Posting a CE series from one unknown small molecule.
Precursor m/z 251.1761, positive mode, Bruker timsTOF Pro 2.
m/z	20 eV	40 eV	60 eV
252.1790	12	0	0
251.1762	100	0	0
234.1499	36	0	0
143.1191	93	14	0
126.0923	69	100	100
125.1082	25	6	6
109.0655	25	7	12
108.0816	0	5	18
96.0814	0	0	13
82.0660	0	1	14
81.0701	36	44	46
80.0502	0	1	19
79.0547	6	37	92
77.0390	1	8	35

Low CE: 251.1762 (C14H23N2O2+) most intense. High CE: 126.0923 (C7H12NO+) most intense.
Question: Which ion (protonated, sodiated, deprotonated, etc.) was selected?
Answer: [M+H]+
Question: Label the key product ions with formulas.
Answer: 234.1499 C14H20NO2+, 143.1191 C7H15N2O+, 126.0923 C7H12NO+, 125.1082 C7H13N2+, 109.0655 C7H9O+, 108.0816 C7H10N+, 96.0814 C6H10N+, 82.0660 C5H8N+
Question: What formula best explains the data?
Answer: C14H22N2O2
Question: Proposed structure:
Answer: NC(=O)CC1CCCN(C(=O)C2CC2C2CC2)C1
